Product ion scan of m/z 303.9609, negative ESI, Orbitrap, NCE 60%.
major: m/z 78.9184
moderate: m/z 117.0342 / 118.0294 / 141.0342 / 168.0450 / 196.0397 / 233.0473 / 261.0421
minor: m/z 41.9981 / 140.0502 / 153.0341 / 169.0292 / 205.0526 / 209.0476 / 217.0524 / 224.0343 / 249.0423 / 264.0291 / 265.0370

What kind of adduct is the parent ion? [M-H]-
Molecular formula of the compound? C13H8BrNO3
Formula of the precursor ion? C13H7BrNO3-
